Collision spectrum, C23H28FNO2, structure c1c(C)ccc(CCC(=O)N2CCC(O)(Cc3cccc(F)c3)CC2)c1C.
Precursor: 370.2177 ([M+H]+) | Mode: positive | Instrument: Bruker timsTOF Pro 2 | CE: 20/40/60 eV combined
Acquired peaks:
82.065	3	C5H8N+
91.055	6	C7H7+
103.055	2	C8H7+
109.045	6	C7H6F+
117.070	3
119.086	80	C9H11+
123.061	3	C8H8F+
133.045	2	C9H6F+
133.102	9	C10H13+
135.058	7
147.061	3	C10H8F+
150.072	17	C9H9FN+
161.096	3	C11H13O+
163.092	7	C11H12F+
192.119	63	C12H15FN+
210.129	6	C12H17FNO+
352.208	100	C23H27FNO+
370.218	53	C23H29FNO2+
Collision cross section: 192.2
